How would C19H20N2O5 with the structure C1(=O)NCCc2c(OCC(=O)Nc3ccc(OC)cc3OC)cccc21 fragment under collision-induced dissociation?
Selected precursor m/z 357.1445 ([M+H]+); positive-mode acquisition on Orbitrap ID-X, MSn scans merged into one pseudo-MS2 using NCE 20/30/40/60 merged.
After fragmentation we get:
357.1441 100
195.0889 14
176.0706 25
166.0862 58
163.0625 7
161.0469 14
154.0861 7
153.0783 12
151.0626 44
150.0549 25
138.0548 23
136.0392 18
133.0521 8
130.0648 9
123.0677 7
121.0521 7
110.0599 13
108.0443 11
95.0365 9
93.0571 9
